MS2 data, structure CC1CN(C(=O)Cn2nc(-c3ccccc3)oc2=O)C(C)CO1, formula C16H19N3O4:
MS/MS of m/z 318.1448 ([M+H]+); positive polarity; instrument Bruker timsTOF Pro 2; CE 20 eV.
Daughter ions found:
mz,intensity,formula
84.046,5,C4H6NO+
114.092,4,C6H12NO+
116.108,4,C6H14NO+
131.061,8,C8H7N2+
139.051,4,
142.087,3,C7H12NO2+
169.097,5,
171.113,35,
175.050,5,C9H7N2O2+
188.119,3,
197.092,11,
216.114,9,C12H14N3O+
260.103,8,C13H14N3O3+
274.155,80,C15H20N3O2+
300.135,14,C16H18N3O3+
318.145,100,C16H20N3O4+
Collision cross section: 175.8
